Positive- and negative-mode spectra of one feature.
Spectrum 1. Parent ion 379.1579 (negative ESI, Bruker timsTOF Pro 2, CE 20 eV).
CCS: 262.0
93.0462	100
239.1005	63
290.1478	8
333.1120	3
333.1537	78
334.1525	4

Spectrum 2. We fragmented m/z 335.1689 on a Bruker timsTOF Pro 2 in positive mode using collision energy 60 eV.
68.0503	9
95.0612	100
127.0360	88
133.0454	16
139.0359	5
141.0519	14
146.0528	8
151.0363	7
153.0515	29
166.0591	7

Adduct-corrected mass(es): 334.1597 from 379.1579 as [M+HCOO]-; 334.1616 from 335.1689 as [M+H]+.
1. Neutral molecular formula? C17H20F2N4O
2. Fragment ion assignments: from the [M+H]+ precursor, 153.0515 C9H7F2+, 151.0363 C9H5F2+, 141.0519 C8H7F2+, 127.0360 C7H5F2+, 68.0503 C4H6N+
3. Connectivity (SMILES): CC(NC(=O)N1CCC(c2ccc(F)c(F)c2)CC1)c1cn[nH]c1
